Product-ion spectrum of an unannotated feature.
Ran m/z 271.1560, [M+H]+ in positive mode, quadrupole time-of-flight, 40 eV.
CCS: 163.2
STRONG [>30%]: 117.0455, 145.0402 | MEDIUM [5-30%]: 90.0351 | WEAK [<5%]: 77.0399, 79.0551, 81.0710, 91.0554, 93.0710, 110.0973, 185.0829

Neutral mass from [M+H]+: 271.1560 - 1.0073 = 270.1487 Da.
Exam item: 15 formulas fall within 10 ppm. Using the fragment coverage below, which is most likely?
C15H18N4O +2.5 ppm, 100%
C10H18F4N4 +7.3 ppm, 35%
C8H15FN10 +8.2 ppm, 100%
Explained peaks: C15H18N4O ties C8H15FN10. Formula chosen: C15H18N4O (+2.5 ppm, RDBE 9).
Product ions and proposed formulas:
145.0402 C8H5N2O+, loss of C7H14N2
117.0455 C7H5N2+, loss of C8H14N2O
110.0973 C7H12N+, loss of C8H7N3O
90.0351 C6H4N+, loss of C9H15N3O
81.0710 C6H9+, loss of C9H10N4O
The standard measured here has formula C15H18N4O and structure NC1CN(C(=O)c2cc3cccn3cn2)CC12CCC2.
